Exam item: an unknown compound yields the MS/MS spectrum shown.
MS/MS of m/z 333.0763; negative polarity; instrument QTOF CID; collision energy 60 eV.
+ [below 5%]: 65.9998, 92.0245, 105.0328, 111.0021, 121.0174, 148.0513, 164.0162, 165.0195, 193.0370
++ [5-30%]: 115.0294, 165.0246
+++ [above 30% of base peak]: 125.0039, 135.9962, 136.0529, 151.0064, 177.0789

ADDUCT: [M-H]-
NEUTRAL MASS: 334.0833
PRECURSOR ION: C15H14ClN4O3-
FRAGMENTS: 177.0789 C8H9N4O-
FORMULA: C15H15ClN4O3
RDBE: 10
GROUPS: carboxylic acid, amide, benzene ring, pyrrolidine, aryl chloride
SMILES: Cc1nn(-c2cccc(Cl)c2)nc1C(=O)N1CCCC1C(=O)O
